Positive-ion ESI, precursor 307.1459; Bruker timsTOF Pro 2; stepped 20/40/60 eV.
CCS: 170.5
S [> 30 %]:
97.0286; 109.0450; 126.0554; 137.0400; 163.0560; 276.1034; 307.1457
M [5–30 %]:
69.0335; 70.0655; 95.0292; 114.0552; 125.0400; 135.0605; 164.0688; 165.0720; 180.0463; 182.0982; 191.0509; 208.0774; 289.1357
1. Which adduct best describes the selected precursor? [M+H]+
2. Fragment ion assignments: 276.1034 C15H15FNO3+, 163.0560 C10H8FO+, 126.0554 C6H8NO2+, 109.0450 C7H6F+, 97.0286 C5H5O2+
3. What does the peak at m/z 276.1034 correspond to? C15H15FNO3+
4. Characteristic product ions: 109.0450 = fluorobenzyl
5. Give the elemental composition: C16H19FN2O3
6. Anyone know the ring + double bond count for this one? 8
7. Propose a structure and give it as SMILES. CNC(=O)C1(C(=O)N2CCC(Oc3cccc(F)c3)C2)CC1
